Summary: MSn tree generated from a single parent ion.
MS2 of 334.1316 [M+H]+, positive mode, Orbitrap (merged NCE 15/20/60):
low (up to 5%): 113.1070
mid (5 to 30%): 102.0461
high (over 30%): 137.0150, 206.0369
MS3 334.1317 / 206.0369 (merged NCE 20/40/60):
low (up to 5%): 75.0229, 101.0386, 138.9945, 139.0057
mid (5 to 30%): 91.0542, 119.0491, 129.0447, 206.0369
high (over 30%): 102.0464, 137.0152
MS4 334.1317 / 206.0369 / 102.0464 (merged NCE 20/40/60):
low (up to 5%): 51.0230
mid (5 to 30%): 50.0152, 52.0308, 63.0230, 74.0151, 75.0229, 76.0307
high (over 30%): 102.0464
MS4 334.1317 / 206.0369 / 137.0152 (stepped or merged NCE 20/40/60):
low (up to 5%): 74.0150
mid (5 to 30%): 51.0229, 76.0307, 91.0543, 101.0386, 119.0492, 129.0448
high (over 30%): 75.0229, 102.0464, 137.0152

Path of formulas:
C17H21ClN3O2+, minus C6H12N2O gives C11H9ClNO+
{"formula": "C17H20ClN3O2", "smiles": "Cc1nc(CN2CC(=O)N(C)C(C)C2)oc1-c1ccc(Cl)cc1"}
